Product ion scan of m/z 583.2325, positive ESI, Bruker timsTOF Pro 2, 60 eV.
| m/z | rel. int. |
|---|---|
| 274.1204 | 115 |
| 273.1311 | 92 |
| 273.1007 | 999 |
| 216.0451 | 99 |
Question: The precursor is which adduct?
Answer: [2M+Na]+
Question: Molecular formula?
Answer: C14H17FN2O3
Question: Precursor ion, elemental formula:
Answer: C28H34F2N4NaO6+
Question: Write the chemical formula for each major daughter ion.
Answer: 216.0451 C12H7FNO2+
Question: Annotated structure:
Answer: O=C(NCCc1cc(F)cc2c1OCOC2)N1CCC1
